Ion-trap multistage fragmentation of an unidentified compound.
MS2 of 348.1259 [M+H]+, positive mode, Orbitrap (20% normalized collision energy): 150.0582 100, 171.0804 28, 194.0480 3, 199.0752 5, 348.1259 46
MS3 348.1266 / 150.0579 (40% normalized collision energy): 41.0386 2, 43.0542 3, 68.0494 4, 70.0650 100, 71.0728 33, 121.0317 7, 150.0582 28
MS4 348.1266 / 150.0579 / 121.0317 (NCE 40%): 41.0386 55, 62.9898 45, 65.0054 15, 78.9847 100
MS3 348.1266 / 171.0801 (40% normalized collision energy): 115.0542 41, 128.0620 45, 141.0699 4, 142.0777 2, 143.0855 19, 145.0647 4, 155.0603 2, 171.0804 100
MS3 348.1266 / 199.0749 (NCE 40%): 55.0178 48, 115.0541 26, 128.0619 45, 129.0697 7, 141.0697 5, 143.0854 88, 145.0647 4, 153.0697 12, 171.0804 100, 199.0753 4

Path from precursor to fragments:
C18H22NO4S+, minus C13H10O2 gives C5H12NO2S+, minus CH3N gives C4H9O2S+
C18H22NO4S+, minus C6H11NO3S gives C12H11O+
C18H22NO4S+, minus C5H11NO2S gives C13H11O2+
- Which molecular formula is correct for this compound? C18H21NO4S
- Annotation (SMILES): CS(=O)(=O)C1CCN(C(=O)Cc2coc3cc4c(cc23)CCC4)C1
